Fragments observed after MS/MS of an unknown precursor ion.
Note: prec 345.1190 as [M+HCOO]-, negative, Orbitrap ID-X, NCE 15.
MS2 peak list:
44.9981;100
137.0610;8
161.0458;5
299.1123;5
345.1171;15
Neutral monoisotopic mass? 300.1209. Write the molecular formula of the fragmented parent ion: C15H21O9-. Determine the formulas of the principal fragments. 161.0458 C6H9O5-, 137.0610 C8H9O2-, 44.9981 CHO2-. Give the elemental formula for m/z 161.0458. C6H9O5-. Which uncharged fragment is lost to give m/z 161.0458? C9H12O4. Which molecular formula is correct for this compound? C14H20O7. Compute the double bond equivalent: 5. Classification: Organooxygen compounds / Carbohydrates and carbohydrate conjugates. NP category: Shikimates and Phenylpropanoids > Phenylethanoids (C6-C2). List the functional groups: alcohol; glycoside; benzene ring. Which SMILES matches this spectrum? OCCc1ccc(OC2OC(CO)C(O)C(O)C2O)cc1. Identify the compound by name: Icariside D2.
